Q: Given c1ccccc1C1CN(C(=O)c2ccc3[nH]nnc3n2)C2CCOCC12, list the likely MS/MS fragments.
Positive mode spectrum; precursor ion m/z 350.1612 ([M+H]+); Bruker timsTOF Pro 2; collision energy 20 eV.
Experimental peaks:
peak;m/z;интенсивность
1;350.162;100
2;204.139;95
3;176.057;88
4;322.156;81
5;169.102;36
6;148.051;32
7;119.025;28
8;202.123;26
9;143.086;19
10;187.113;12
11;157.101;12
12;141.070;12
Collision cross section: 186.8
